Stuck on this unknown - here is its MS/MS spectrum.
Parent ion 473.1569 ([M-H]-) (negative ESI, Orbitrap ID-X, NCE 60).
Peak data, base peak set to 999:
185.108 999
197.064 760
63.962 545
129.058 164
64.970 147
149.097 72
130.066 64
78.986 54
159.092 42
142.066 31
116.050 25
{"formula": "C24H30N2O4S2", "smiles": "CC(C)(C)c1ccc(S(=O)(=O)C2CS(=O)(=O)CC2NCCc2c[nH]c3ccccc23)cc1"}
